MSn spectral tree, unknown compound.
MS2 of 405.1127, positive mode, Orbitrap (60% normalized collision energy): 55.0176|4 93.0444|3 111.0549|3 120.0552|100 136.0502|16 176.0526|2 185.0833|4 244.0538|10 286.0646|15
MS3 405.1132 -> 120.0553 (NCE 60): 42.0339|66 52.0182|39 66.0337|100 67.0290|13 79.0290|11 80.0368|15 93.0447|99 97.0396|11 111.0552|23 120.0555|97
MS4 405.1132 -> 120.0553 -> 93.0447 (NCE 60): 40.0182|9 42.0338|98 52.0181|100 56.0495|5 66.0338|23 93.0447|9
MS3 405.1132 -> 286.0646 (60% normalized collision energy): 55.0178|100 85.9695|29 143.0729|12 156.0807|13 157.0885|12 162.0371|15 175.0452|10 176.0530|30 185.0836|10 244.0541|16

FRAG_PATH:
C20H17N6O2S+ -(C14H11N3O2S)-> C6H6N3+ -(CHN)-> C5H5N2+
C20H17N6O2S+ -(C6H5N3)-> C14H12N3O2S+
Determine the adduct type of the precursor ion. [M+H]+. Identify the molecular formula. C20H16N6O2S. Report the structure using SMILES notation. c1(NC(=O)c2nccn3ccnc23)nc(-c2ccc3c(c2)CCC(=O)N3)c(C)s1.
